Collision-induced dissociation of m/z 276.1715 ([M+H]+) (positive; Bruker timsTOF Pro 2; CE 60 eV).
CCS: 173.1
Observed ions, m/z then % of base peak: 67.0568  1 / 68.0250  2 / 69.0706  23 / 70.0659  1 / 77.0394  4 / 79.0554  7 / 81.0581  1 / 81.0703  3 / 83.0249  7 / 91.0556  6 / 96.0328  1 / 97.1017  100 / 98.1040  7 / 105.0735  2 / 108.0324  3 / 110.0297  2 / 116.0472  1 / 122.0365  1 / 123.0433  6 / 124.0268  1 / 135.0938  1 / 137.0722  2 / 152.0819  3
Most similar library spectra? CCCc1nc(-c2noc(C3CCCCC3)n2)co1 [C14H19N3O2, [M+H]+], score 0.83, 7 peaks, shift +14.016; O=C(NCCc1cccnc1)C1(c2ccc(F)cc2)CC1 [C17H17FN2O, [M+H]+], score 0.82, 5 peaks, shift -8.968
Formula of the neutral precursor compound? C15H21N3O2
Write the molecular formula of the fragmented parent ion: C15H22N3O2+
Label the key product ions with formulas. 97.1017 C7H13+; 79.0554 C6H7+; 69.0706 C5H9+
Predicted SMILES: CCCc1nc(-c2noc(C3CCCC3(C)C)n2)co1
